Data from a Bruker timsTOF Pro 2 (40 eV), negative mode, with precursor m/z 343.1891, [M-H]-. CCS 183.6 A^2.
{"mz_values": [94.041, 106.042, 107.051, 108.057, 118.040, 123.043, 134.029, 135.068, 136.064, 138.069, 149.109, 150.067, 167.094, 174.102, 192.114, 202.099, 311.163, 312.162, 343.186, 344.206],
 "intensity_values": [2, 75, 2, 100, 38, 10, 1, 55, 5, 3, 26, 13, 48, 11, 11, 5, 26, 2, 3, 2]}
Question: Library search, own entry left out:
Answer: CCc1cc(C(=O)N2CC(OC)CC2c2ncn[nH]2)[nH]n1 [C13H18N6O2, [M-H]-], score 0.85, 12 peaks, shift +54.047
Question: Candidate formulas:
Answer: C17H24N6O2 (+0.9 ppm), C13H29FN2O7 (+1.4 ppm), C16H29ClN4O2 (-4.4 ppm), C21H28O4 (-6.9 ppm); 37 CHNOPSFCl formulas within 10 ppm
Question: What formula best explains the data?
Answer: C17H24N6O2
Question: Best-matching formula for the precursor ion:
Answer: C17H23N6O2-
Question: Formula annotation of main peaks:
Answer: 311.163 C16H19N6O-, 167.094 C7H11N4O-, 150.067 C7H8N3O-, 149.109 C9H13N2-, 135.068 C6H7N4-, 118.040 C6H4N3-, 108.057 C5H6N3-, 106.042 C5H4N3-
Question: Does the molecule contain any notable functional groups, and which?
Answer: amide, methoxy, pyrrolidine, pyrazole
Question: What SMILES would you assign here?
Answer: COC1CC(c2ncn[nH]2)N(C(=O)c2cnn(C3CCCC3)c2C)C1
Question: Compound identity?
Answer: 5-[(2S,4R)-1-(1-cyclopentyl-5-methyl-1H-pyrazole-4-carbonyl)-4-methoxypyrrolidin-2-yl]-1H-1,2,4-triazole
